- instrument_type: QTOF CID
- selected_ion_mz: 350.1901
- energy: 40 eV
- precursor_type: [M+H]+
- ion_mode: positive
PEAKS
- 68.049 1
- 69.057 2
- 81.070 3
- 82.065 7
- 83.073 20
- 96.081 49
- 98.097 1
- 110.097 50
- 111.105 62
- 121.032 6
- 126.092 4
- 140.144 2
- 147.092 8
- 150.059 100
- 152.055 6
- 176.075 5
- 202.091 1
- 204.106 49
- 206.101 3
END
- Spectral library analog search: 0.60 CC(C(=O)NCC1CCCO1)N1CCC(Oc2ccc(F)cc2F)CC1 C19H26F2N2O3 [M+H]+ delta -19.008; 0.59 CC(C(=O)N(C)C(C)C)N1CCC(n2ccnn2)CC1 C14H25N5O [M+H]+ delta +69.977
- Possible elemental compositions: C18H27N3O2S (+1.2 ppm), C17H29ClFNO3 (+2.4 ppm), C11H24FN9OS (+5.6 ppm), C16H26F3N3S (+8.2 ppm), C14H28F4NO2P (+9.9 ppm); 39 CHNOPSFCl formulas within 10 ppm
- Formula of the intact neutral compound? C18H27N3O2S
- Output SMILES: CCc1nc2ccccc2n1C1CCN(CCS(=O)(=O)CC)CC1
